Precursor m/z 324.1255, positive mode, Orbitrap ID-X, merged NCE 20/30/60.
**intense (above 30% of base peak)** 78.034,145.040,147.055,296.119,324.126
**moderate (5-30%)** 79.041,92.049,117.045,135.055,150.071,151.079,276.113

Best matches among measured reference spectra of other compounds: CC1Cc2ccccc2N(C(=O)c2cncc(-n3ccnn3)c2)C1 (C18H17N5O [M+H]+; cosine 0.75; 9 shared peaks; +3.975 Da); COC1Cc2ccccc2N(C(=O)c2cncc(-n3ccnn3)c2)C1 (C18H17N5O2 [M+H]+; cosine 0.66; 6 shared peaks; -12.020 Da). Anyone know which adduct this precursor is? [M+H]+. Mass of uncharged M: 323.1182. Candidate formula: C17H14FN5O. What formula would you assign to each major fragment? 151.079 C9H10FN+, 150.071 C9H9FN+, 147.055 C8H7N2O+, 145.040 C8H5N2O+, 135.055 C7H7N2O+, 117.045 C7H5N2+, 78.034 C5H4N+. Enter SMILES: O=C(c1cncc(-n2ccnn2)c1)N1CCCc2ccc(F)cc21.
